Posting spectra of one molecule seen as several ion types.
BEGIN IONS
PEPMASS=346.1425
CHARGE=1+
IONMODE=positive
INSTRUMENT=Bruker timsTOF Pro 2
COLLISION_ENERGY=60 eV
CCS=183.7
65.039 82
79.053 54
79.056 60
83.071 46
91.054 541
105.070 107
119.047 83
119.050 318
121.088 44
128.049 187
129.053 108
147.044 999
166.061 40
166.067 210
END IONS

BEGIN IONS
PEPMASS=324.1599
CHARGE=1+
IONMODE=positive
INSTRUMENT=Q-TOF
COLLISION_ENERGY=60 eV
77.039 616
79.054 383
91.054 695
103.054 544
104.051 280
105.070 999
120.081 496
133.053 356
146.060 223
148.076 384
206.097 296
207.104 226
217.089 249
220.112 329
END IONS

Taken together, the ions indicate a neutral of 323.1533 from 346.1425 as [M+Na]+; 323.1526 from 324.1599 as [M+H]+.
Formula	C20H21NO3
Fragments	from the [M+Na]+ precursor, 147.044 C9H7O2+; 128.049 C9H6N+; 119.050 C8H7O+; 105.070 C8H9+; 91.054 C7H7+
Smiles	CCN(C(=O)C1Cc2ccccc2C(=O)O1)c1cc(C)ccc1C
